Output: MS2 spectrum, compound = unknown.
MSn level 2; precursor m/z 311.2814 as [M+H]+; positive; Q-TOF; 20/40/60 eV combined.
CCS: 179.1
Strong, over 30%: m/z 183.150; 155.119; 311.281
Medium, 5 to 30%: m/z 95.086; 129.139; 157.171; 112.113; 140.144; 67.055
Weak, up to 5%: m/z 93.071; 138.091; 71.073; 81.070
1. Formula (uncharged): C17H34N4O
2. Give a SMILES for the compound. CN(C)CC1(CNC(=O)NC2CCC(N(C)C)C2)CCCC1
